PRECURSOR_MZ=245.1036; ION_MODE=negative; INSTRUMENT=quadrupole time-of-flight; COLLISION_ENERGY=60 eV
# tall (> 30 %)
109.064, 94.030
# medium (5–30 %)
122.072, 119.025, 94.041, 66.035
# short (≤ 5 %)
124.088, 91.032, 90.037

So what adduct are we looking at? [M-H]-
Which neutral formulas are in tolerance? C7H15ClN8 (+0.2 ppm), C12H14N4O2 (-3.2 ppm), C9H15FN4O3 (-7.9 ppm), C10H19N2O3P (-10.0 ppm); 12 CHNOPSFCl formulas within 10 ppm
Provide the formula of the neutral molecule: C12H14N4O2
Compound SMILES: c1(CC)cc(NC(=O)c2ncccc2O)n(C)n1
Name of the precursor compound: N-(3-ethyl-1-methyl-1H-pyrazol-5-yl)-3-hydroxypyridine-2-carboxamide
